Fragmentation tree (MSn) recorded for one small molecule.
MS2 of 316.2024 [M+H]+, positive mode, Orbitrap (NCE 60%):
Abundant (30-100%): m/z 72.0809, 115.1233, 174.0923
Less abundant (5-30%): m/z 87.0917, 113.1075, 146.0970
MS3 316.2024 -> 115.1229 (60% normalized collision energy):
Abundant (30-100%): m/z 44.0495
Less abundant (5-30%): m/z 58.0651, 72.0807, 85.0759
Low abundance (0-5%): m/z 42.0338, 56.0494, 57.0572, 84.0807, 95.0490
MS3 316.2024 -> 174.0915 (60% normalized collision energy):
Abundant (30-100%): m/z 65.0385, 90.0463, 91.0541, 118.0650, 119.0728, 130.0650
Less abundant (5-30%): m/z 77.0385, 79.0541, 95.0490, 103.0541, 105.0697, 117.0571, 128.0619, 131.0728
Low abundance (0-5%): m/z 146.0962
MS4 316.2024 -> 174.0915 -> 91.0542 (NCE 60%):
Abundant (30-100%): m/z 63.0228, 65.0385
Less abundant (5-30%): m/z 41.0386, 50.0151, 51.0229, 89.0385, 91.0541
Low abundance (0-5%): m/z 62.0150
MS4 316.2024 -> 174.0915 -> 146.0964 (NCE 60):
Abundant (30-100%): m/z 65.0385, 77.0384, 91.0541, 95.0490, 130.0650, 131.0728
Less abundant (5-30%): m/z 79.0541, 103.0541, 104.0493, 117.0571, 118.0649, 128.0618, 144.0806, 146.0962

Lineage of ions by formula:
C18H26N3O2+ -(C12H11NO2)-> C6H15N2+
C18H26N3O2+ -(C7H14N2O)-> C11H12NO+ -(C4H5NO)-> C7H7+
C18H26N3O2+ -(C7H14N2O)-> C11H12NO+ -(CO)-> C10H12N+
- Top-ranked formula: C18H25N3O2
- Structure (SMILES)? CCN1CCN(C(=O)Cc2cccc(N3CCCC3=O)c2)CC1
